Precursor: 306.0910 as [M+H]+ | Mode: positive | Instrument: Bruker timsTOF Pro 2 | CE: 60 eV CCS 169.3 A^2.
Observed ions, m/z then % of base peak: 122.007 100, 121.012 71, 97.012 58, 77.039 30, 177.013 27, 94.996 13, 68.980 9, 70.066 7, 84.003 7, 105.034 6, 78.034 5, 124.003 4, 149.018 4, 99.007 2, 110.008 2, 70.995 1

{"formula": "C14H15N3O3S", "smiles": "O=C(O)CCN(C(=O)c1cc(-c2cccs2)[nH]n1)C1CC1"}
